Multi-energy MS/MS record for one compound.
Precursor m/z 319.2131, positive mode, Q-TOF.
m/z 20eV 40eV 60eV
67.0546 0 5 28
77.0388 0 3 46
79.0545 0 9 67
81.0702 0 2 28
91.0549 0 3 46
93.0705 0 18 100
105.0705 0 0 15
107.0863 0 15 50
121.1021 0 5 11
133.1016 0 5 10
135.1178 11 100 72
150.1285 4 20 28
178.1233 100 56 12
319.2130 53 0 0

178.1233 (C11H16NO+) is most intense at low collision energy but is overtaken by 93.0705 (C7H9+) at high collision energy.
1. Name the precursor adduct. [M+H]+
2. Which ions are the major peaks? 178.1233 C11H16NO+, 150.1285 C10H16N+, 135.1178 C10H15+, 133.1016 C10H13+, 121.1021 C9H13+, 107.0863 C8H11+, 105.0705 C8H9+, 93.0705 C7H9+
3. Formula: C17H26N4O2
4. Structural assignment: CCC(NC(=O)N1CC2CC3CC(C2)CC1C3)c1noc(C)n1
